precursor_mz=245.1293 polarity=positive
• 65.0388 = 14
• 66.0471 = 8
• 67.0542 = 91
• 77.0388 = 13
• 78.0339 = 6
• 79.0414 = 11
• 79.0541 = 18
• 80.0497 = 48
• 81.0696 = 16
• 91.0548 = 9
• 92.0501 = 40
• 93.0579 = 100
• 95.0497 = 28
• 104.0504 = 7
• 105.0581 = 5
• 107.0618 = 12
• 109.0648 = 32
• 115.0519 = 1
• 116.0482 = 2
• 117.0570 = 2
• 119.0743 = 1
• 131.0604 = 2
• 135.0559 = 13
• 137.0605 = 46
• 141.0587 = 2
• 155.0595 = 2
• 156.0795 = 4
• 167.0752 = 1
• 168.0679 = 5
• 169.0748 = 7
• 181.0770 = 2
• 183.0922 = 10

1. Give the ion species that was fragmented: [M+H]+
2. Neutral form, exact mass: 244.1212
3. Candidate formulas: C6H18ClFN6O (+2.3 ppm), C14H16N2O2 (+3.5 ppm), C8H18F2N2O4 (-5.9 ppm), C9H17ClN6 (+7.0 ppm), C9H16F4N2O (+8.8 ppm); 12 CHNOPSFCl formulas within 10 ppm
4. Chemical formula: C14H16N2O2
5. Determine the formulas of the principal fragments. 137.0605 C8H9O2+; 93.0579 C6H7N+; 92.0501 C6H6N+; 80.0497 C5H6N+; 67.0542 C5H7+
6. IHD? 8
7. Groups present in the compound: amide; pyridine; furan
8. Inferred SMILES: C(NC(=O)c1c(C)oc(C)c1C)c1cccnc1
9. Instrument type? Bruker timsTOF Pro 2
10. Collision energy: 60 eV
11. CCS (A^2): 163.7
